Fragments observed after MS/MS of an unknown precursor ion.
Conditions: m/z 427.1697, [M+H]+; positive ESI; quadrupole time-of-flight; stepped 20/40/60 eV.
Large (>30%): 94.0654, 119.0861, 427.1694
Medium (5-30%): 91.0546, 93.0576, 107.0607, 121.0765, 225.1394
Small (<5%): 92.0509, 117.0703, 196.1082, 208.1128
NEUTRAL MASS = 426.1613
PRECURSOR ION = C23H27N2O4S+
FRAGMENTS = 225.1394 C15H17N2+, 119.0861 C9H11+, 107.0607 C6H7N2+, 94.0654 C6H8N+, 93.0576 C6H7N+
DIAGNOSTIC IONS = 91.0546 = benzyl/tropylium
FORMULA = C23H26N2O4S
RDBE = 12
SMILES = O=S(=O)(c1cc(OC)ccc1OC)N(Cc1ccc(CC)cc1)Cc1cccnc1
NAME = N-[(4-ethylphenyl)methyl]-2,5-dimethoxy-N-[(pyridin-3-yl)methyl]benzene-1-sulfonamide
